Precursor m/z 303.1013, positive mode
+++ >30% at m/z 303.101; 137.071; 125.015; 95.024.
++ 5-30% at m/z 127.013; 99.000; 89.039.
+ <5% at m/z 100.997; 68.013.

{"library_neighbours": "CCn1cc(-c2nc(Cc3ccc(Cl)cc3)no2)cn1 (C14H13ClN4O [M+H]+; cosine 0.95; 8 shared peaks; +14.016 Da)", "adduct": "[M+H]+", "formula": "C15H15ClN4O", "fragments": "125.015 C7H6Cl+; 89.039 C7H5+", "diagnostic_ions": "125.015 = chlorobenzyl", "smiles": "CCCn1cc(-c2nc(Cc3ccccc3Cl)no2)cn1", "name": "3-[(2-chlorophenyl)methyl]-5-(1-propyl-1H-pyrazol-4-yl)-1,2,4-oxadiazole", "instrument": "Bruker timsTOF Pro 2", "collision_energy": "stepped 20/40/60 eV", "ccs": "170.1"}
